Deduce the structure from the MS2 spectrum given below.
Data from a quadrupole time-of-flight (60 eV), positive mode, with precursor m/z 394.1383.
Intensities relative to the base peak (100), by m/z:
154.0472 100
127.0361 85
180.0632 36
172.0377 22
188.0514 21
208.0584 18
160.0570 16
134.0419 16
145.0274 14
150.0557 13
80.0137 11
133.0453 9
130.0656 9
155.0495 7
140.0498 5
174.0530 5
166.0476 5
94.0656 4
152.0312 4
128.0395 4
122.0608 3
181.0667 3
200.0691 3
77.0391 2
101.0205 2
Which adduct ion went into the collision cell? [M+H]+. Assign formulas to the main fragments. 174.0530 C8H7F3N+, 172.0377 C8H5F3N+, 140.0498 C10H6N+, 130.0656 C9H8N+, 94.0656 C6H8N+. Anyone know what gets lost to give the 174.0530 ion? C11H12N2O3. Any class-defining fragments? 77.0391 = phenyl. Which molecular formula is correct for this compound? C19H18F3N3O3. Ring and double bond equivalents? 11. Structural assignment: O=C(NC1CCN(c2ccccc2C(F)(F)F)C1=O)c1onc2c1CCCC2.
